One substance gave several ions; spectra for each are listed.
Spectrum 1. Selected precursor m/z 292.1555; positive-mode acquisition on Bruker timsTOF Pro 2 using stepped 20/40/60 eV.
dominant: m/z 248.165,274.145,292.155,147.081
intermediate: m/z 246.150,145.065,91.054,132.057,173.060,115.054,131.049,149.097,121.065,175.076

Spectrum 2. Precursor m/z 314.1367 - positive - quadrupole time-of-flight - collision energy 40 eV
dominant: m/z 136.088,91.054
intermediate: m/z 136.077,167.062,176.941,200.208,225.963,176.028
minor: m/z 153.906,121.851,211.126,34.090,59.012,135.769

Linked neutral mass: 291.1482 from 292.1555 as [M+H]+, 291.1475 from 314.1367 as [M+Na]+
formula: C16H21NO4
fragments: from the [M+Na]+ precursor, 136.088 C9H12O+, 136.077 C8H10NO+, 91.054 C7H7+
smiles: CCCCN1C(=O)CC(C(=O)O)C1c1ccc(OC)cc1
